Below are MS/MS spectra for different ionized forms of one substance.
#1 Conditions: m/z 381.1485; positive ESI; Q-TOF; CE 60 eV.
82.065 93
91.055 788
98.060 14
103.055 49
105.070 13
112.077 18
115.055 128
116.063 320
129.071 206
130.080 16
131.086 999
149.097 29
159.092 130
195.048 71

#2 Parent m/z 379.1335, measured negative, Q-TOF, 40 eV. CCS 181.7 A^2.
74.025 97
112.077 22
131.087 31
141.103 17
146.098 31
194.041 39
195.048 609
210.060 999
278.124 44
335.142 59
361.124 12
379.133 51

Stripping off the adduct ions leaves 380.1412 from 381.1485 as [M+H]+; 380.1408 from 379.1335 as [M-H]-.
What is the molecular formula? C18H24N2O5S. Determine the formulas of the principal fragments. from the [M+H]+ precursor, 131.086 C10H11+, 129.071 C10H9+, 116.063 C9H8+, 115.055 C9H7+, 91.055 C7H7+. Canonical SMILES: O=C(O)CNC(=O)C1CCN(S(=O)(=O)c2ccc3c(c2)CCCC3)CC1. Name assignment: 2-{[1-(5,6,7,8-tetrahydronaphthalene-2-sulfonyl)piperidin-4-yl]formamido}acetic acid.
